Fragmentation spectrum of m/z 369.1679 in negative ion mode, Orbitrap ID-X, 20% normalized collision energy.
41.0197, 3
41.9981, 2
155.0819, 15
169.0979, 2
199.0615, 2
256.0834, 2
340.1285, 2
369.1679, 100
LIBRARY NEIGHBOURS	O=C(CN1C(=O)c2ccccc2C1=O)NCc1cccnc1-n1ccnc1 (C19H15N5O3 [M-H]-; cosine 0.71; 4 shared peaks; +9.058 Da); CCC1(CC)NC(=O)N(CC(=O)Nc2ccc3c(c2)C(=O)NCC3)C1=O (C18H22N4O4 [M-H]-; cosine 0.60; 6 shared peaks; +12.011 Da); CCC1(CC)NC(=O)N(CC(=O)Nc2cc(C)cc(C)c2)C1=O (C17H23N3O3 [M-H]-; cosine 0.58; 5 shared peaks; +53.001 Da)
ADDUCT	[M-H]-
CANDIDATE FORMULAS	C18H22N6O3 (-0.4 ppm), C18H27F5S (-0.5 ppm), C20H25F3O3 (-1.1 ppm); 38 CHNOPSFCl formulas within 5 ppm
FORMULA	C18H22N6O3
FRAGMENTS	155.0819 C7H11N2O2-
SMILES	CCC1(CC)NC(=O)N(CC(=O)NCc2ccnc(-n3ccnc3)c2)C1=O
NAME	2-(4,4-diethyl-2,5-dioxoimidazolidin-1-yl)-N-{[2-(1H-imidazol-1-yl)pyridin-4-yl]methyl}acetamide
